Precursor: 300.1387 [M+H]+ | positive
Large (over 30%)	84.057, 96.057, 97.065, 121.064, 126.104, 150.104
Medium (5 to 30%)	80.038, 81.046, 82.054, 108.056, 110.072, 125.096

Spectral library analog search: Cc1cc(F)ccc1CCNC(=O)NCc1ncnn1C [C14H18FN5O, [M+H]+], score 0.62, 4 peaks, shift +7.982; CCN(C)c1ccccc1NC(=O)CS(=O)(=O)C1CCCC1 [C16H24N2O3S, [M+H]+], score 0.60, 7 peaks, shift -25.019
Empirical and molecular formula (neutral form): C13H21N3O3S
What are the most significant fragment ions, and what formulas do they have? 150.104 C8H12N3+, 126.104 C6H12N3+, 108.056 C5H6N3+, 96.057 C4H6N3+, 84.057 C3H6N3+, 82.054 C4H6N2+, 81.046 C4H5N2+, 80.038 C4H4N2+
2D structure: CCCc1cc(NC(=O)CS(=O)(=O)C2CCCC2)n[nH]1
Compound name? 2-(cyclopentanesulfonyl)-N-(5-propyl-1H-pyrazol-3-yl)acetamide
Instrument: Bruker timsTOF Pro 2
Which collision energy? 60 eV
Collision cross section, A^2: 175.6
